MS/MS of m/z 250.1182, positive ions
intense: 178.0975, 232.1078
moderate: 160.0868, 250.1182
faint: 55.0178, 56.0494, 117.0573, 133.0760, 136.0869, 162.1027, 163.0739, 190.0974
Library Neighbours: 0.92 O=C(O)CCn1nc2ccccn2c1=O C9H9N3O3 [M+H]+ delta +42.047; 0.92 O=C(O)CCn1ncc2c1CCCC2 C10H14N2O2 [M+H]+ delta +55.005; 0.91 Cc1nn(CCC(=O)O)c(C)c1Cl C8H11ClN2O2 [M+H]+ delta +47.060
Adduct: [M+H]+
Neutral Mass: 249.1113
Formula: C12H15N3O3
Fragments: 232.1078 C12H14N3O2+, 178.0975 C9H12N3O+, 160.0868 C9H10N3+
Smiles: Cc1cc(=O)n(CCC(=O)O)c2nn(C)c(C)c12
Instrument: Orbitrap ID-X
Collision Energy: merged NCE 20/30/60
